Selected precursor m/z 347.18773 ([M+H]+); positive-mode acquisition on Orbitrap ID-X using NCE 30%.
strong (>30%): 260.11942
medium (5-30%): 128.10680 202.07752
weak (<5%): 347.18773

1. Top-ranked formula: C18H23FN4O2
2. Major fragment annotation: 260.11942 C14H15FN3O+; 202.07752 C11H9FN3+; 128.10680 C7H14NO+
3. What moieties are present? amide, tertiary amine, benzene ring, morpholine, aryl fluoride
4. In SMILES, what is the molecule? Cc1nc2cc(F)cc(C(=O)NC(C)CN3CCOCC3)c2nc1C
